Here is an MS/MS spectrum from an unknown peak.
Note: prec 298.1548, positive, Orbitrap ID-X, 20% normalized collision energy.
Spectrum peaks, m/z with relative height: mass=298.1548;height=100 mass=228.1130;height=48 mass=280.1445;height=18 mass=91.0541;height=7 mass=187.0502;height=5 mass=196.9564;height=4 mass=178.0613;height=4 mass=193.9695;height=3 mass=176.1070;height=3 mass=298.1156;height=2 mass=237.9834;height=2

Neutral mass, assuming [M+H]+: 298.1548 - 1.0073 = 297.1475 Da.
Note: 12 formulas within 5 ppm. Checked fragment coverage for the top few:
C17H19N3O2 -0.7 ppm, 90%
C8H21FN7O2P -1.1 ppm, 79%
C9H23N5O4S +1.5 ppm, 70%
C10H16FN9O +4.5 ppm, 61%
The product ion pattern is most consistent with C17H19N3O2 (mass error -0.7 ppm, RDBE 10).
Fragment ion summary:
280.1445 C17H18N3O+, loss of water (H2O)
228.1130 C13H14N3O+, loss of C4H6O
187.0502 C10H7N2O2+, loss of C7H13N
178.0613 C8H8N3O2+, loss of C9H12
91.0541 C7H7+, loss of C10H13N3O2; benzyl/tropylium
Explained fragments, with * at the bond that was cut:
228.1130 *Nc1cc(C(=O)NCc2ccccc2)ccn1
178.0613 *CNC(=O)c1ccnc(NC(*)=O)c1
91.0541 *Cc1ccccc1
Record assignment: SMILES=CC(C)C(=O)Nc1cc(C(=O)NCc2ccccc2)ccn1; formula=C17H19N3O2
